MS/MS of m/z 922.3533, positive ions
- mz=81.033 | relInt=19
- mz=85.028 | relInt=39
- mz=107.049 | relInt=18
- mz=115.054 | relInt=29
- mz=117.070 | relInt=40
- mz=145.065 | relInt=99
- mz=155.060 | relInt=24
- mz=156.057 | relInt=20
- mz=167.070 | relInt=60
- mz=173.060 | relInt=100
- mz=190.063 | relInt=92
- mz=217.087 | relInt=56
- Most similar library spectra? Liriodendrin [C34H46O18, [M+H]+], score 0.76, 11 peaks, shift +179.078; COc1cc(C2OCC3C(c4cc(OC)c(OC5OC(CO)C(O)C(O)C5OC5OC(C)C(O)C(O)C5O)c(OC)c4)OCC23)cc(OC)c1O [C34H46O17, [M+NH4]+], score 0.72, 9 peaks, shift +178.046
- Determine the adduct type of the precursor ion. [M+NH4]+
- Empirical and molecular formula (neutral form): C40H56O23
- Write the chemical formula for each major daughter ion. 85.028 C4H5O2+
- What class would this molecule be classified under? Lignan glycosides
- Translate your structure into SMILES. COc1cc(C2OCC3C(c4cc(OC)c(OC5OC(COC6OC(CO)C(O)C(O)C6O)C(O)C(O)C5O)c(OC)c4)OCC23)cc(OC)c1OC1OC(CO)C(O)C(O)C1O
- Which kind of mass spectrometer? Orbitrap ID-X
- Which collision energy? NCE 60%
